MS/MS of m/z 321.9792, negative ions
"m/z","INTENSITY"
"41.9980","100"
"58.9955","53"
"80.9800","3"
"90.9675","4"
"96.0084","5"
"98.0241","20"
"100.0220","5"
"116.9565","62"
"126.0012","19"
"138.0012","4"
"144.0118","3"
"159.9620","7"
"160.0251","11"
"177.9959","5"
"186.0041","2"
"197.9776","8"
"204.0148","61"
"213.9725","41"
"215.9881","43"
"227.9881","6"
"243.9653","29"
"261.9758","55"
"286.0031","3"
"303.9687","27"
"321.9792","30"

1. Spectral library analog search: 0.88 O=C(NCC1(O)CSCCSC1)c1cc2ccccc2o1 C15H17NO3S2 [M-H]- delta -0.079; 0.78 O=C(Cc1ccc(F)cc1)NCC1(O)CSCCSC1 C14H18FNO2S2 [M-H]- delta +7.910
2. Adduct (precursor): [M-H]-
3. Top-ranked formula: C11H14ClNO2S3
4. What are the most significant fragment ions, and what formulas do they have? 261.9758 C9H9ClNO2S2-; 204.0148 C7H10NO2S2-; 116.9565 C4H2ClS-; 58.9955 C2H3S-; 41.9980 CNO-
5. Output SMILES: c1cc(Cl)sc1C(=O)NCC1(O)CSCCSC1
6. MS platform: Orbitrap ID-X
7. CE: NCE 30
